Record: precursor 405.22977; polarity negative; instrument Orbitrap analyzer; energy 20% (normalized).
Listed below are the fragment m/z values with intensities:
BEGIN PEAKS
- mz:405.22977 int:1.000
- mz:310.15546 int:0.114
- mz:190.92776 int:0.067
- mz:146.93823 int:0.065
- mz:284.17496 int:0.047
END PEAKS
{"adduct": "[M-H]-", "formula": "C24H30N4O2", "smiles": "N(CCc1c[nH]c2ccc(C)cc12)C(=O)C1CCCN(C(=O)c2[nH]c(C)cc2C)C1", "name": "1-(3,5-DIMETHYL-1H-PYRROLE-2-CARBONYL)-N-[2-(5-METHYL-1H-INDOL-3-YL)ETHYL]PIPERIDINE-3-CARBOXAMIDE"}
